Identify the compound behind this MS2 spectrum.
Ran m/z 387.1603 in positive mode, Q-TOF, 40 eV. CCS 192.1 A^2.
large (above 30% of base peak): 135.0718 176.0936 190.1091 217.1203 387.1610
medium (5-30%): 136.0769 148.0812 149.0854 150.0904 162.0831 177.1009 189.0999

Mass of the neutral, [M+H]+ basis: 387.1603 - 1.0073 = 386.1530 Da
Elemental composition C18H22N6O2S (+1.4 ppm, RDBE 11), picked from 116 formulas within 10 ppm.
Formulas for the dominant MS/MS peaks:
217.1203 C10H13N6+, loss of C8H10O2S
190.1091 C9H12N5+, loss of C9H11NO2S
176.0936 C8H10N5+, loss of C10H13NO2S
These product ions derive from Cc1ccc(C)c(S(=O)(=O)N2CCN(c3ccc4nc(C)nn4n3)CC2)c1, molecular formula C18H22N6O2S.
